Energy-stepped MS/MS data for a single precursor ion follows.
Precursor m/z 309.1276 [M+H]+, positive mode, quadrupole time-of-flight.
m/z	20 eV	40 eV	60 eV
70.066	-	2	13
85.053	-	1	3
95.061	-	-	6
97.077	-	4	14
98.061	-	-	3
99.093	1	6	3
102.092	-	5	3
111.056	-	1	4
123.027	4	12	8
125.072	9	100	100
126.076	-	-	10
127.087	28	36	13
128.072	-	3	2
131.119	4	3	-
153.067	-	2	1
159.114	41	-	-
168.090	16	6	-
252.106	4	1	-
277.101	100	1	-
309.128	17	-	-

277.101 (C14H17N2O2S+) dominates at low energy and 125.072 (C6H9N2O+) at high energy.
FRAGMENTS: 277.101 C14H17N2O2S+; 168.090 C8H12N2O2+; 159.114 C7H15N2O2+; 127.087 C6H11N2O+; 125.072 C6H9N2O+; 123.027 C7H7S+; 97.077 C5H9N2+; 70.066 C4H8N+
FORMULA: C15H20N2O3S
SMILES: COCCN1CCN(C(=O)CSc2ccccc2)CC1=O
